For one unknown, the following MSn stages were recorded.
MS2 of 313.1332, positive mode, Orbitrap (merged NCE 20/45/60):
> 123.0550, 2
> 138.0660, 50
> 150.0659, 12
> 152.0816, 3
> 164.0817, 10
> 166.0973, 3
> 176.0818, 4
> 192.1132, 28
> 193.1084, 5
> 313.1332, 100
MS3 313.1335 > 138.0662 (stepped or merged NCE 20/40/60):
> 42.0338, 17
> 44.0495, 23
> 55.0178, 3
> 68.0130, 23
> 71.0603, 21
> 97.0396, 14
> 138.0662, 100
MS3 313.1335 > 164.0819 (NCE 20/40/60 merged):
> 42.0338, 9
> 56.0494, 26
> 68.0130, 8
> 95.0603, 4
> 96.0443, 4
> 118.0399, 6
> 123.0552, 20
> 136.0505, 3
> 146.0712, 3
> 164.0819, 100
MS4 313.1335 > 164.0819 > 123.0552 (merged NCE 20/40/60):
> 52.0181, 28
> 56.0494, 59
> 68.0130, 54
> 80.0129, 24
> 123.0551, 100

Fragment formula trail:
C13H21N4O3S+ -(C7H13NO2S)-> C6H8N3O+
C13H21N4O3S+ -(C5H11NO2S)-> C8H10N3O+ -(C2H3N)-> C6H7N2O+
Q: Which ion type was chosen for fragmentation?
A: [M+H]+
Q: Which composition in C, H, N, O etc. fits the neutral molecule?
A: C13H20N4O3S
Q: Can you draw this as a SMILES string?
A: COc1cc(N2CCC(NS(=O)(=O)C3CC3)CC2)ncn1
